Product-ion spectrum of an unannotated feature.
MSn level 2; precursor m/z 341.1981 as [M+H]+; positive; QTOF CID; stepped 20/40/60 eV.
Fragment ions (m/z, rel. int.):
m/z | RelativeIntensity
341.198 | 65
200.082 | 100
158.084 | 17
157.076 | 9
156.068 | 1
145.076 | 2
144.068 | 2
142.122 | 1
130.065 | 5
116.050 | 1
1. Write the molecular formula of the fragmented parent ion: C19H25N4O2+
2. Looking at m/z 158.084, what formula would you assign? C10H10N2+
3. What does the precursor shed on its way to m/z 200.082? C8H15NO
4. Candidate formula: C19H24N4O2
5. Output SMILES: O=C(NCc1cccc(-n2ccnc2)c1)N1CC2CCCC(C1)C2O
